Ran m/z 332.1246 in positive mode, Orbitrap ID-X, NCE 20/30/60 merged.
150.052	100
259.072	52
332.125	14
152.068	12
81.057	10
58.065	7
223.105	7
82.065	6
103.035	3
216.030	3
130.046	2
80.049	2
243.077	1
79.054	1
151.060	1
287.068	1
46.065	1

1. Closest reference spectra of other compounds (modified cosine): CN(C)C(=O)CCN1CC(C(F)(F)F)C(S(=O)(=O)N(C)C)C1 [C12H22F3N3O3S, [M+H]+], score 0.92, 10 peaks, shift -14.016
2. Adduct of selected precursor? [M+H]+
3. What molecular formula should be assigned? C11H20F3N3O3S
4. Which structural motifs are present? amide; tertiary amine; sulfonamide; pyrrolidine; trifluoromethyl
5. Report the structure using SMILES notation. CCNC(=O)CN1CC(C(F)(F)F)C(S(=O)(=O)N(C)C)C1
